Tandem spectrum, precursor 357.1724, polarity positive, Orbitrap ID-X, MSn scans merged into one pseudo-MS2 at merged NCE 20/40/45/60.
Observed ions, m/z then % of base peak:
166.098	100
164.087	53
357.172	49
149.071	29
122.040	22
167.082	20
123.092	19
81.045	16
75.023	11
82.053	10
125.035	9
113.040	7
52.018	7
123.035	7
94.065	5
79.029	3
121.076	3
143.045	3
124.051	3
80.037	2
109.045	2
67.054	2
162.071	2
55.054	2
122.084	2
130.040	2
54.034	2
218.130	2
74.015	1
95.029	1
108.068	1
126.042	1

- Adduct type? [M+H]+
- Computed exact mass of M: 356.1649
- What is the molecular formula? C19H21FN4O2
- Please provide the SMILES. O=C(NC1CCCN(c2ccccc2F)C1=O)c1cnc2n1CCCC2
